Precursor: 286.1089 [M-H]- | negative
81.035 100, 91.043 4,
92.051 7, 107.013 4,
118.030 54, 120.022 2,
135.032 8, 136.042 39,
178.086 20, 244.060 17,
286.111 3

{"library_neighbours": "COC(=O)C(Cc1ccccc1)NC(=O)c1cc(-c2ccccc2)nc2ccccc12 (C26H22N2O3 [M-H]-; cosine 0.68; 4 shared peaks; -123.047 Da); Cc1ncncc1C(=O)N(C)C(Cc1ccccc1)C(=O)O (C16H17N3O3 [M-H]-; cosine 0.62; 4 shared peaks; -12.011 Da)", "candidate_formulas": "C8H19ClFN5O3 (+0.5 ppm), C16H17NO4 (+1.5 ppm), C11H18ClN5O2 (+4.4 ppm), C14H22FNS2 (-5.5 ppm); 31 CHNOPSFCl formulas within 10 ppm", "formula": "C16H17NO4", "precursor_ion": "C16H16NO4-", "neutral_losses": "C3H6 (propene) to 244.060", "smiles": "Cc1ccc(C(=O)Nc2ccc(C(=O)OC(C)C)cc2)o1", "instrument": "Bruker timsTOF Pro 2", "collision_energy": "40 eV", "ccs": "178.1"}
